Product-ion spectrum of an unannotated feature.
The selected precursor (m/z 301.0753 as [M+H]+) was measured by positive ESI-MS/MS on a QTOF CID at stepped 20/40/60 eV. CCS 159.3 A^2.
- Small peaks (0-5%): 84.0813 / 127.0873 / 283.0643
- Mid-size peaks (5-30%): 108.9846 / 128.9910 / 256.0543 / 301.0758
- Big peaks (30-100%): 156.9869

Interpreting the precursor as [M+H]+ gives M = 301.0753 - 1.0073, i.e. 300.0680 Da.
formula_candidates=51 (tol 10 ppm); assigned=C13H14ClFN2O3; error=+1.1 ppm; rdbe=7
Identify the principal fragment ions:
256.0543 C12H12ClFNO2+, loss of formamide (or NH3 + CO) (CH3NO)
156.9869 C7H3ClFO+, loss of C6H12N2O2
128.9910 C6H3ClF+, loss of C7H12N2O3
127.0873 C6H11N2O+, loss of C7H4ClFO2
Note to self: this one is C(N)(=O)C1(O)CCCN(C(=O)c2ccc(F)cc2Cl)C1, C13H14ClFN2O3.
